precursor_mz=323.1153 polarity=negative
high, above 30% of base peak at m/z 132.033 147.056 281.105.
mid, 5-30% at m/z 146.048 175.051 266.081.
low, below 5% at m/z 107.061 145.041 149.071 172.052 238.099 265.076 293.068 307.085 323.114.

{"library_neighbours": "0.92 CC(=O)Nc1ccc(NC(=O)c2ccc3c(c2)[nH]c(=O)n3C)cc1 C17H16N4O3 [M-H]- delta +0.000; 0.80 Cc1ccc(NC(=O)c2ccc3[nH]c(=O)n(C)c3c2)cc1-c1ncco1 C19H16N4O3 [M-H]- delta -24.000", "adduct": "[M-H]-", "neutral_mass": "324.1222", "formula": "C17H16N4O3", "rdbe": "12", "smiles": "CC(=O)Nc1cccc(NC(=O)c2ccc3c(c2)[nH]c(=O)n3C)c1", "name": "N-(3-acetamidophenyl)-1-methyl-2-oxo-2,3-dihydro-1H-1,3-benzodiazole-5-carboxamide", "instrument": "Bruker timsTOF Pro 2", "collision_energy": "40 eV", "ccs": "187.7"}
